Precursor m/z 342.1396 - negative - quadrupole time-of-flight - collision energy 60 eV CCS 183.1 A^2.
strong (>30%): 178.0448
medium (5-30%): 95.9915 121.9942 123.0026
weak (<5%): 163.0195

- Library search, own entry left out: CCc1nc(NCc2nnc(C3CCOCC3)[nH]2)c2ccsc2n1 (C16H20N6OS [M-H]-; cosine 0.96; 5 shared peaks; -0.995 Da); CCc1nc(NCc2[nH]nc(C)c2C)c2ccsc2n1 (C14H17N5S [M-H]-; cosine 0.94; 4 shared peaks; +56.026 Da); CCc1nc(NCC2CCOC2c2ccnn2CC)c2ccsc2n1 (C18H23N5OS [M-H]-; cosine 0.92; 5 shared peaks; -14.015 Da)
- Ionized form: [M-H]-
- Molecular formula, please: C17H21N5OS
- What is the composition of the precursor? C17H20N5OS-
- Translate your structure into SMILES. CCc1nc(NCC2CCOC2c2ccnn2C)c2ccsc2n1
